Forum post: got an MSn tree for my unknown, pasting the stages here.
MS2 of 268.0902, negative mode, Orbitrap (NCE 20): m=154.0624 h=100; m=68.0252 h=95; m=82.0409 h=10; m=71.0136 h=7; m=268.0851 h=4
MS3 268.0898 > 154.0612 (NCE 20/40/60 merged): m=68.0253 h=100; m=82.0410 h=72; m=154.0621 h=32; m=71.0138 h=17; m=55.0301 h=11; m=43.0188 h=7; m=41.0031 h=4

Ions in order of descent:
C12H12F2N3O2- -(C6H4F2)-> C6H8N3O2-
Question: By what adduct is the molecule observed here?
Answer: [M-H]-
Question: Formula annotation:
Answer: C12H13F2N3O2
Question: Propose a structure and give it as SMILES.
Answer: CC(O)C(O)(Cn1cncn1)c1ccc(F)cc1F
